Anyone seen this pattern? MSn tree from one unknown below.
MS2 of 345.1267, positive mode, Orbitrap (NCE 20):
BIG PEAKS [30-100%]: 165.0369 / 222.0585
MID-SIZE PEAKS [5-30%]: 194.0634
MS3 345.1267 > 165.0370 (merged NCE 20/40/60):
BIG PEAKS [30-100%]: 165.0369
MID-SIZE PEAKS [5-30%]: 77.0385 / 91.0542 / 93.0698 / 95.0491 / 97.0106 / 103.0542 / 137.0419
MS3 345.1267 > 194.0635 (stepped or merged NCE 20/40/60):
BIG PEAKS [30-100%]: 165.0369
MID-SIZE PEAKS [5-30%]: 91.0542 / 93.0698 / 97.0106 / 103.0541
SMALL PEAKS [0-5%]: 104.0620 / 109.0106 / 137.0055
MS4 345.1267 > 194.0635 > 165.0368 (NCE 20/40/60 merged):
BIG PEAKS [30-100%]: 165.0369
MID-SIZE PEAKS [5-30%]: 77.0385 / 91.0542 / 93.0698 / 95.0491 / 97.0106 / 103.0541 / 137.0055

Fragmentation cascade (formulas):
C18H21N2O3S+ -(C9H12N2O2)-> C9H9OS+
C18H21N2O3S+ -(C8H9NO2)-> C10H12NOS+ -(CH3N)-> C9H9OS+
{"adduct": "[M+H]+", "formula": "C18H20N2O3S", "smiles": "C1CCc2sc(C(=O)NCC(=O)Nc3cccc(OC)c3)cc2C1"}
